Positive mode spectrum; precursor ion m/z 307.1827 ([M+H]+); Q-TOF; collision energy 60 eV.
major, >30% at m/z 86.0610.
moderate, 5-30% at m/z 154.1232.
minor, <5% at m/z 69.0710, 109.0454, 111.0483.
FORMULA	C17H23FN2O2
GROUPS	amide; tertiary amine; benzene ring; morpholine; aryl fluoride
NAME	4-cyclopentyl-N-(3-fluoro-5-methylphenyl)morpholine-3-carboxamide
SMILES	Cc1cc(F)cc(NC(=O)C2COCCN2C2CCCC2)c1
